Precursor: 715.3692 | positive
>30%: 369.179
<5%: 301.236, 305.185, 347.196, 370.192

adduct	[2M+Na]+
formula	C19H26N2O4
rdbe	8
smiles	CC(=O)N1CCOC(C(=O)N2CCC(c3ccc(OC)cc3)CC2)C1
instrument	Bruker timsTOF Pro 2
collision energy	60 eV
ccs	262.3
